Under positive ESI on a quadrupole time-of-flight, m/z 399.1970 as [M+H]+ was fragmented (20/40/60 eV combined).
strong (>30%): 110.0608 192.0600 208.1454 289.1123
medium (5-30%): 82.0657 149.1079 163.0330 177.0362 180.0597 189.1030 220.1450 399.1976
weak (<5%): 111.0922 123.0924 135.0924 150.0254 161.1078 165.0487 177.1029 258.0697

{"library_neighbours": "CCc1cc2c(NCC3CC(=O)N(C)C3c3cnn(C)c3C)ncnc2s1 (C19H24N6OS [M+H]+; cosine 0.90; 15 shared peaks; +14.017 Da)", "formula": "C20H26N6OS", "fragments": "208.1454 C11H18N3O+, 192.0600 C9H10N3S+, 110.0608 C6H8NO+", "smiles": "CCc1cc2c(NCC3CC(=O)N(C)C3c3c(C)nn(C)c3C)ncnc2s1"}
